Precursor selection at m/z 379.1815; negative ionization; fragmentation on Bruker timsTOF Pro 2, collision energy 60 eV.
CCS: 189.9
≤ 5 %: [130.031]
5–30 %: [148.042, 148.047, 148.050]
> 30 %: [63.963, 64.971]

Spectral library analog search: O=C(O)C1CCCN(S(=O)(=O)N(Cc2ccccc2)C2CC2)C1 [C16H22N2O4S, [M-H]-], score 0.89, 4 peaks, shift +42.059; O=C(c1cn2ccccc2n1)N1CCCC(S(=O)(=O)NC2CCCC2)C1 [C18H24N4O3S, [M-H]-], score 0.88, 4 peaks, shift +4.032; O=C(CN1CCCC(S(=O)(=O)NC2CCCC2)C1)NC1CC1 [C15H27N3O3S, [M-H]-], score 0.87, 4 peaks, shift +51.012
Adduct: [M-H]-
Possible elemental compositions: C18H26ClFN6 (-1.0 ppm), C18H28N4O3S (+1.5 ppm), C23H25FN2O2 (-3.2 ppm), C16H25FN8S (-5.0 ppm); 64 CHNOPSFCl formulas within 10 ppm
From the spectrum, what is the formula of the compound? C18H28N4O3S
Deduced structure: CN(C)c1ncccc1C(=O)N1CCCC(S(=O)(=O)NC2CCCC2)C1
